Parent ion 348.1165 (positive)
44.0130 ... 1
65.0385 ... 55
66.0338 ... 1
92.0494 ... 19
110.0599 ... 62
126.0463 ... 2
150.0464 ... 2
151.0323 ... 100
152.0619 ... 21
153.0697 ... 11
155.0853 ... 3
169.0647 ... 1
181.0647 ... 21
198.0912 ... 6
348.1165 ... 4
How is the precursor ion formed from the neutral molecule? [M+H]+
Molecular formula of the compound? C20H17N3OS
Annotated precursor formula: C20H18N3OS+
What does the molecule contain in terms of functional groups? amide, benzene ring, pyridine
Structure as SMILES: c1cc(-c2ccccc2)ccc1C(=O)NC(=S)Nc1cc(C)ccn1
MS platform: Orbitrap ID-X, MSn scans merged into one pseudo-MS2
Collision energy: merged NCE 20/30/40/60
